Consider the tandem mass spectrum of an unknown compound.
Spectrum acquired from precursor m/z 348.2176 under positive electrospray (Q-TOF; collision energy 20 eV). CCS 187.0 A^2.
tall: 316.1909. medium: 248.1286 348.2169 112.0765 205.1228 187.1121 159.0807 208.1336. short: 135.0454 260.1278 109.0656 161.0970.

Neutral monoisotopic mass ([M+H]+): 348.2176 - 1.0073 = 347.2103 Da
Searched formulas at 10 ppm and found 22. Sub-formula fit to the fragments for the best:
C20H29NO4 +1.9 ppm, 99%
C10H27F2N7O4 +3.1 ppm, 78%
C13H26FN7O3 +6.4 ppm, 78%
Formula C20H29NO4 matches the most product ion signal (+1.9 ppm, 7 rings plus double bonds).
Annotated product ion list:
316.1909 C19H26NO3+, loss of methanol (CH4O)
248.1286 C14H18NO3+, loss of C6H12O
208.1336 C12H18NO2+, loss of C8H12O2
205.1228 C13H17O2+, loss of C7H13NO2
187.1121 C13H15O+, loss of C7H15NO3
159.0807 C11H11O+, loss of C9H19NO3
112.0765 C6H10NO+, loss of C14H20O3
Structure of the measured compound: 2-(1-methoxycyclobutyl)-N-{[4-(4-methoxyphenyl)oxan-4-yl]methyl}acetamide, C20H29NO4, COc1ccc(C2(CNC(=O)CC3(OC)CCC3)CCOCC2)cc1.
